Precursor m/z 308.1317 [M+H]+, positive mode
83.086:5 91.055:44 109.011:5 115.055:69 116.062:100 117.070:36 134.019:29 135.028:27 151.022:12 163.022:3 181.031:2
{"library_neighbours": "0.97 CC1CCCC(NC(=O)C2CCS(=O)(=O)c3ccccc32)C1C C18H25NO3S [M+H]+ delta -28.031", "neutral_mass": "307.1242", "candidate_formulas": "C16H21NO3S (+0.7 ppm), C6H17ClF3N9 (-1.1 ppm), C8H17F4N5O3 (-7.6 ppm), C16H18FNO4 (+7.9 ppm), C14H20F3NOS (+8.6 ppm); 32 CHNOPSFCl formulas within 10 ppm", "formula": "C16H21NO3S", "groups": "amide, sulfone, benzene ring", "name": "N-(1-methylcyclopentyl)-1,1-dioxo-3,4-dihydro-2H-1lambda6-benzothiopyran-4-carboxamide", "smiles": "CC1(NC(=O)C2CCS(=O)(=O)c3ccccc32)CCCC1", "instrument": "Bruker timsTOF Pro 2", "collision_energy": "60 eV", "ccs": "169.3"}
